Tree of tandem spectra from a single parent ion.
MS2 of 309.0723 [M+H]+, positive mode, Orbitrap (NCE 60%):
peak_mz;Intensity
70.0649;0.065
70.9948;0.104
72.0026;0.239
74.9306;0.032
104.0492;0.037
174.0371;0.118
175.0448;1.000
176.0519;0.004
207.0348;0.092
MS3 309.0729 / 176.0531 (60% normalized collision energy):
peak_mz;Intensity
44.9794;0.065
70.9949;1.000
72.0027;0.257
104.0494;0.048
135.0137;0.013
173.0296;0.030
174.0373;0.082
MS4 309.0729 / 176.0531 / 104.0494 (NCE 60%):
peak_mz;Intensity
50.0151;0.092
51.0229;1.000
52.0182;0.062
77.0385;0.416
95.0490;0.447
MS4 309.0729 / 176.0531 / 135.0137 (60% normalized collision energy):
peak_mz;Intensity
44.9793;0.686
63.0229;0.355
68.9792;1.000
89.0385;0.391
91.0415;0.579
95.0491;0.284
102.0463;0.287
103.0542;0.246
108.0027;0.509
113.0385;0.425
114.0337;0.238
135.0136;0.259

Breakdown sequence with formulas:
C14H17N2O2S2+, minus C4H7NO2S gives C10H10NS+, minus C3H5 gives C7H5NS+
Q: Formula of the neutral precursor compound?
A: C14H16N2O2S2
Q: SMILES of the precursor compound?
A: Cc1csc(-c2ccc(S(=O)(=O)NC3(C)CC3)cc2)n1
